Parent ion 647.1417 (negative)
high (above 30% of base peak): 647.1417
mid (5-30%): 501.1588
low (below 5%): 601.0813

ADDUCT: [M-H]-
FORMULA: C29H34Cl2N6O3S2
GROUPS: carboxylic acid, amide, tertiary amine, pyridine, piperidine, piperazine, thiophene
SMILES: O=C(Nc1nc(-c2cc(Cl)cs2)c(N2CCN(C3CCCCC3)CC2)s1)c1cnc(N2CCC(C(=O)O)CC2)c(Cl)c1
NAME: Avatrombopag
INSTRUMENT: Orbitrap ID-X
COLLISION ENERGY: 20% (normalized)
